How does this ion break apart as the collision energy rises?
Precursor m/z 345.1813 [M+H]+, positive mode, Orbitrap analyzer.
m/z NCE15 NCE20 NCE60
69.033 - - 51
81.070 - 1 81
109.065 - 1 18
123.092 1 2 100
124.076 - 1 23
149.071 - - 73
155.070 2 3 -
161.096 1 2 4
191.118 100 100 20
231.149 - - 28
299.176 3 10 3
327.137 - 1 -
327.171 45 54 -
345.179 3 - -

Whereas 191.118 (C11H15N2O+) is the most intense fragment under gentle conditions, 123.092 (C7H11N2+) prevails under harsh ones.
Question: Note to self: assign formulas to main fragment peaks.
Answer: 327.171 C19H23N2O3+, 299.176 C18H23N2O2+, 231.149 C14H19N2O+, 191.118 C11H15N2O+, 149.071 C8H9N2O+, 124.076 C7H10NO+, 123.092 C7H11N2+, 109.065 C7H9O+
Question: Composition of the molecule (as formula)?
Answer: C19H24N2O4
Question: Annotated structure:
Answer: C1(C(=O)Nc2cccc(NC(=O)C3CCCCC3C(=O)O)c2C)CC1
Question: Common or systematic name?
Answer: 2-[({3-[(cyclopropylcarbonyl)amino]-2-methylphenyl}amino)carbonyl]cyclohexanecarboxylic acid
